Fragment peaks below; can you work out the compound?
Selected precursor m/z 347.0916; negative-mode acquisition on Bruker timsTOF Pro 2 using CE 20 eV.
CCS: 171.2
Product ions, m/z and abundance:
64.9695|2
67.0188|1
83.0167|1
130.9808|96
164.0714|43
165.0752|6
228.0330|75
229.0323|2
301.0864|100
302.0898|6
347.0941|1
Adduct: [M+HCOO]-
Neutral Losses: CH2O2 (formic acid from the adduct) to 301.0864
Formula: C12H18N2O5S
Smiles: CNC(=O)CC1(O)CCCN(S(=O)(=O)c2ccco2)C1
